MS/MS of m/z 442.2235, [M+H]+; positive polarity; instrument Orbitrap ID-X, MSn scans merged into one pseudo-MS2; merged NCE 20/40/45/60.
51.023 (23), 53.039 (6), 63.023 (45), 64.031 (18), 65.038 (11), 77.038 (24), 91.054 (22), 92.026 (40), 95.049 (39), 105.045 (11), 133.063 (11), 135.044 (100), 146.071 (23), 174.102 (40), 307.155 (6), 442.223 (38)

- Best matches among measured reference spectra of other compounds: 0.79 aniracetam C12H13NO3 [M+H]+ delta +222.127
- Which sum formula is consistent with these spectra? C26H27N5O2
- MS2 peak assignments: 174.102 C10H12N3+, 135.044 C8H7O2+, 63.023 C5H3+
- Structure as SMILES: O(C)c1ccccc1C(=O)N1CCCC2(C1)Nc1cccnc1N=C2NCc1ccccc1
- Best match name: [(2S)-3-benzyliminospiro[1,4-dihydropyrido[2,3-b]pyrazine-2,3'-piperidine]-1'-yl]-(2-methoxyphenyl)methanone
